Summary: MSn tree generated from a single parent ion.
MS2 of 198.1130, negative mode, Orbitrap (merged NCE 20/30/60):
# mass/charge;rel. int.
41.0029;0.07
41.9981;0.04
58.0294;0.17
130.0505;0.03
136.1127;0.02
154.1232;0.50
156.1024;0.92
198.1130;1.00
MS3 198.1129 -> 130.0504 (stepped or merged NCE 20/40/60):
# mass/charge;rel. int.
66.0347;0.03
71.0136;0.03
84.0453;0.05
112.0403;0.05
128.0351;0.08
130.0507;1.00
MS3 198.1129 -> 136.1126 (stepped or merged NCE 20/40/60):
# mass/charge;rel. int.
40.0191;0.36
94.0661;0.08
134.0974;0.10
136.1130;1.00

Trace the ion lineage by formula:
C10H16NO3- -(C5H8)-> C5H8NO3-
C10H16NO3- -(CH2O3)-> C9H14N-
1. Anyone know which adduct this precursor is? [M-H]-
2. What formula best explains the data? C10H17NO3
3. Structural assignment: O=C(O)C1(NC(C)=O)CCC(C)CC1
